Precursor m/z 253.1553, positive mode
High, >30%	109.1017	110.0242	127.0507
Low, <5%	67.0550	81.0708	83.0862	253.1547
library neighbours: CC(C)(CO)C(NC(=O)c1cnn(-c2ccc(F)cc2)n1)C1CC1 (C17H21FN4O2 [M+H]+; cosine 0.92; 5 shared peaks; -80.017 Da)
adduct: [M+H]+
formula: C13H20N2O3
precursor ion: C13H21N2O3+
rdbe: 5
smiles: Cc1conc1C(=O)NC1(CO)CCCC1(C)C
instrument: Bruker timsTOF Pro 2
collision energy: 20 eV
ccs: 157.3
